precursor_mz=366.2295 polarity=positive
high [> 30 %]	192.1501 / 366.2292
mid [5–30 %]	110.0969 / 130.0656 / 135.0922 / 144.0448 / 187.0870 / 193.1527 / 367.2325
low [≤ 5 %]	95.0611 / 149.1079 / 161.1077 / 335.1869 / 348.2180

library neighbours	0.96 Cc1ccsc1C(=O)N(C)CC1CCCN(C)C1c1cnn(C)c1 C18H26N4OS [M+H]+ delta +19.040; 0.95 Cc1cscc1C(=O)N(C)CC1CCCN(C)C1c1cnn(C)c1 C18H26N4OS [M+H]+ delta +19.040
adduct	[M+H]+
formula	C21H27N5O
fragments	192.1501 C11H18N3+; 187.0870 C11H11N2O+; 144.0448 C9H6NO+; 135.0922 C8H11N2+; 130.0656 C9H8N+
smiles	O=C(c1cccc2cc[nH]c12)N(C)CC1CCCN(C)C1c1cnn(C)c1
name	N-methyl-N-{[(2R,3S)-1-methyl-2-(1-methyl-1H-pyrazol-4-yl)piperidin-3-yl]methyl}-1H-indole-7-carboxamide
instrument	Bruker timsTOF Pro 2
collision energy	20 eV
ccs	191.2
